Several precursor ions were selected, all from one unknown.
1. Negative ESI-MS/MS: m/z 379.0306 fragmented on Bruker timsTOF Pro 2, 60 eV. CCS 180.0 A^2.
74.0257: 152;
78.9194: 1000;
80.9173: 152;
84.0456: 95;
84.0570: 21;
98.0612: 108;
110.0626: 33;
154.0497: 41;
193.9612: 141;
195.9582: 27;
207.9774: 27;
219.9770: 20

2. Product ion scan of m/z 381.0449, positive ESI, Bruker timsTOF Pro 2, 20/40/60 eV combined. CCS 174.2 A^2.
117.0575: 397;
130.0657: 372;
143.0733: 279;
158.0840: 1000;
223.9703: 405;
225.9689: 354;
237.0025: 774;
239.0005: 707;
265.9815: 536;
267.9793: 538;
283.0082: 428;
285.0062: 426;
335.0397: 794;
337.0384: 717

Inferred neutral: 380.0379 from 379.0306 as [M-H]-; 380.0376 from 381.0449 as [M+H]+
{"formula": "C16H17BrN2O4", "fragments": "from the [M+H]+ precursor, 335.0397 C15H16BrN2O2+, 283.0082 C11H12BrN2O2+, 265.9815 C11H9BrNO2+, 237.0025 C10H10BrN2+, 158.0840 C10H10N2+", "smiles": "O=C(NC(Cc1c[nH]c2ccc(Br)cc12)C(=O)O)C1CCOC1"}
